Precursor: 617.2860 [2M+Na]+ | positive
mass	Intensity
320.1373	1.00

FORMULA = C17H19N3O2
PRECURSOR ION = C34H38N6NaO4+
INSTRUMENT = Bruker timsTOF Pro 2
COLLISION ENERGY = 40 eV
CCS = 249.4
